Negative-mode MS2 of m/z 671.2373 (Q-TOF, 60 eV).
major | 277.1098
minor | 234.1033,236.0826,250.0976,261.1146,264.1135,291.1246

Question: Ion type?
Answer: [2M-H]-
Question: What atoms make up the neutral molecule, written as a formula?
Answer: C18H16N4O3
Question: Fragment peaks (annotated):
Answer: 291.1246 C17H15N4O-; 277.1098 C16H13N4O-
Question: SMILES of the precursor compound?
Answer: Cn1cc(-c2ccnc(C=Cc3cccc(OCC(=O)O)c3)n2)cn1
